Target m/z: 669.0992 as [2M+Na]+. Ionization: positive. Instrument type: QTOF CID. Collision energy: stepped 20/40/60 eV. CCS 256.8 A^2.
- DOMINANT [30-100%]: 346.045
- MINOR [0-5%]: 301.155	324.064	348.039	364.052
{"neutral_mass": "323.0551", "formula": "C17H13N3S2", "fragments": "346.045 C17H13N3NaS2+"}
